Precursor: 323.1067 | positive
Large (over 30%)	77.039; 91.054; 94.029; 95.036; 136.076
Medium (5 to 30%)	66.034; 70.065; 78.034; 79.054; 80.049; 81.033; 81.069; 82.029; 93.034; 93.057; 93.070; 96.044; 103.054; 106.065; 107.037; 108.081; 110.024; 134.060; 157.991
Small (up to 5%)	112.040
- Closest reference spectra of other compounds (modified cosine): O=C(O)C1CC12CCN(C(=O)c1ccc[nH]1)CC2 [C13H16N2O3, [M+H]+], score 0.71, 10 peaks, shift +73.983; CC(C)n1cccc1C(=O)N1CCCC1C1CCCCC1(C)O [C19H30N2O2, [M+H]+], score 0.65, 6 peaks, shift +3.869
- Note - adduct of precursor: [M+H]+
- Give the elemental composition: C15H18N2O4S
- For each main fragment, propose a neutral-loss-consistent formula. 136.076 C8H10NO+, 94.029 C5H4NO+, 77.039 C6H5+
- Which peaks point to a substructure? 70.065 = pyrrolinium (proline/pyrrolidine immonium)
- SMILES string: CCOc1ccc(S(=O)(=O)N2CCCC2c2ccco2)cn1
- Which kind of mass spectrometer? Bruker timsTOF Pro 2
- Collision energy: 60 eV
- CCS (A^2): 168.9
